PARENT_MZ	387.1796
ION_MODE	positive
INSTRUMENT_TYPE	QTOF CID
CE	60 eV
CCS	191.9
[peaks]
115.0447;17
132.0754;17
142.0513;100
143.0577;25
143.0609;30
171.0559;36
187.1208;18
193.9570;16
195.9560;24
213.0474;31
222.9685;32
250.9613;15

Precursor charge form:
[M+Na]+
Molecular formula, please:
C21H24N4O2
Please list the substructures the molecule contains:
alcohol, aniline nitrogen, benzene ring, piperidine
Give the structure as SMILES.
Cc1cccc(-c2noc(CNc3ccccc3N3CCC(O)CC3)n2)c1
